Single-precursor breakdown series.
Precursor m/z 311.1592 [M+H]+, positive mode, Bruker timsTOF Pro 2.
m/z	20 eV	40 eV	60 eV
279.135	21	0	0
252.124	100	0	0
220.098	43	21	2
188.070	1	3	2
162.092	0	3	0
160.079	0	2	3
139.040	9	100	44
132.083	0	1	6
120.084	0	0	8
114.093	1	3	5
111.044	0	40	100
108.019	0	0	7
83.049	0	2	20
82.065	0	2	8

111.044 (C6H7O2+) becomes the base peak at high energy, while 252.124 (C13H18NO4+) holds that role at low energy.
Composition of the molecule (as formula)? C15H22N2O5. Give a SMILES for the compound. c1(COC)ccc(C(=O)N2CCCC2(COC)C(=O)NC)o1.
